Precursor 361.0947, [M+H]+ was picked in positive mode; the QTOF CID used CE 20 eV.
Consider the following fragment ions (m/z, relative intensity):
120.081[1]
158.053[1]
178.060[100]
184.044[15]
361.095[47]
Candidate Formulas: C20H8N8 (+0.6 ppm), C10H19Cl2FN6O3 (-1.5 ppm), C12H18F2O10 (+1.7 ppm), C14H15F3N4O2S (+1.8 ppm); 129 CHNOPSFCl formulas within 10 ppm
Formula: C14H15F3N4O2S
Smiles: c1(C(F)(F)F)ccnc(N(C)C(C)c2ccc(S(N)(=O)=O)cc2)n1
